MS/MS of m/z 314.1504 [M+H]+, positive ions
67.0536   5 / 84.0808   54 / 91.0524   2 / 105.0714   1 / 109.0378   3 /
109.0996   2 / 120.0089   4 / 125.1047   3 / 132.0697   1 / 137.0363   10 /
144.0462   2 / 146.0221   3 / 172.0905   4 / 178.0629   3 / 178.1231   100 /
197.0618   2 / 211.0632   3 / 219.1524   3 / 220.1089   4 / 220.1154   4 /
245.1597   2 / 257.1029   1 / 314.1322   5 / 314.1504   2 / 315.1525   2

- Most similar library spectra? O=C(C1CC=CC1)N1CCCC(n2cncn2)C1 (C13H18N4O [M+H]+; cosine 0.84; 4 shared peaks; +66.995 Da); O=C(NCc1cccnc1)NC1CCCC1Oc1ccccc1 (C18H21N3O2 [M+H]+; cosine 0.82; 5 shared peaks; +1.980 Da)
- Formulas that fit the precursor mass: C17H19N3O3 (+1.5 ppm), C9H23N5O5S (+3.6 ppm), C16H24ClNO3 (-4.3 ppm), C8H24N7O2PS (-5.9 ppm); 34 CHNOPSFCl formulas within 10 ppm
- Which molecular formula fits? C17H19N3O3
- Neutral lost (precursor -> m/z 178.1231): C6H4N2O2
- Elucidated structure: c1(C(=O)N2CCC(Oc3ccccc3)CC2)cc(C(N)=O)c[nH]1
- Identify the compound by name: 5-(4-phenoxypiperidine-1-carbonyl)-1H-pyrrole-3-carboxamide
- Instrument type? Bruker timsTOF Pro 2
- CE: 20/40/60 eV combined
- CCS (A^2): 174.4
